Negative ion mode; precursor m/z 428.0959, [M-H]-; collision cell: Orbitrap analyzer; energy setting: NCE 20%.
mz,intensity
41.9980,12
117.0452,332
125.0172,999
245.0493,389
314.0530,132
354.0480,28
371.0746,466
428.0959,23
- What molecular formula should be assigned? C18H19N7O2S2
- Can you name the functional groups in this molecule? amide; urea; thioether; benzene ring
- Annotated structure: CNC(=O)NC(=O)CSc1nnc(CSc2ccc(C)nn2)n1-c1ccccc1
